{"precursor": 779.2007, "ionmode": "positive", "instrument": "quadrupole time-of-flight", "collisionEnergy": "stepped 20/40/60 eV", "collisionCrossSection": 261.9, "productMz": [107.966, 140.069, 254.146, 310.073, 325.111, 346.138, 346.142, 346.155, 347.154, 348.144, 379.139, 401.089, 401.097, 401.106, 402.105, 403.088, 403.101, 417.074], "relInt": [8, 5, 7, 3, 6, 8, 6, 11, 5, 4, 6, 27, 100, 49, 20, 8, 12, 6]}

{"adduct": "[2M+Na]+", "neutral_mass": "378.1072", "formula": "C18H22N2O3S2", "precursor_ion": "C36H44N4NaO6S4+", "fragments": "401.097 C18H22N2NaO3S2+", "groups": "amide; aniline nitrogen; sulfonamide; benzene ring; thiophene", "smiles": "C=C(C)CN(CC)C(=O)Cc1ccc(NS(=O)(=O)c2cccs2)cc1"}
